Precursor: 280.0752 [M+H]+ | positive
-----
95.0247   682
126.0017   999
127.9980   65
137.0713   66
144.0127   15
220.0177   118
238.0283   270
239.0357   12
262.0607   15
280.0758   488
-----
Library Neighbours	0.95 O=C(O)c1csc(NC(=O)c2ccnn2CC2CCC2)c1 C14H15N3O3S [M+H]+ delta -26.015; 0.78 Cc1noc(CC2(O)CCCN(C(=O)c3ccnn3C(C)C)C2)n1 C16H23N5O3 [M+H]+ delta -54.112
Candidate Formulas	C12H13N3O3S (+0.6 ppm), C17H10FNO2 (-5.9 ppm), C6H15F2N3O5S (-7.6 ppm); 41 CHNOPSFCl formulas within 10 ppm
Formula	C12H13N3O3S
Rdbe	8
Groups	carboxylic acid; amide; thiophene; pyrazole
Smiles	CCCn1nccc1C(=O)Nc1cc(C(=O)O)cs1
Name	5-(1-propyl-1H-pyrazole-5-amido)thiophene-3-carboxylic acid
Instrument	Bruker timsTOF Pro 2
Collision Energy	20 eV
Ccs	167.1
